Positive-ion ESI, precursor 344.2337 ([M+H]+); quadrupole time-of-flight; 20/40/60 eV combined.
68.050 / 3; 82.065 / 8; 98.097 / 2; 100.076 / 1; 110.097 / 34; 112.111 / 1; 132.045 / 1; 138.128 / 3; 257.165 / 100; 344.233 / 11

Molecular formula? C20H29N3O2. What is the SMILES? N#Cc1ccc(OCCCN2CCC(CN3CCOCC3)CC2)cc1. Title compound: 4-(3-{4-[(morpholin-4-yl)methyl]piperidin-1-yl}propoxy)benzonitrile.
